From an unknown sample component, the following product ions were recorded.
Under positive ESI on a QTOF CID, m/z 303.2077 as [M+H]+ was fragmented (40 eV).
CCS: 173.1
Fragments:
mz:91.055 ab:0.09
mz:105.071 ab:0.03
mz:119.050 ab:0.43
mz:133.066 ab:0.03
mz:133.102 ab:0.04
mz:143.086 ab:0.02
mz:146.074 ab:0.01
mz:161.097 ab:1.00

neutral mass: 302.1994
precursor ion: C18H27N2O2+
fragments: 161.097 C11H13O+; 119.050 C8H7O+; 91.055 C7H7+
diagnostic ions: 91.055 = benzyl/tropylium
formula: C18H26N2O2
rdbe: 7
groups: amide, tertiary amine, benzene ring, piperidine
smiles: CNC(=O)C1CCN(Cc2cccc3c2OC(C)(C)C3)CC1
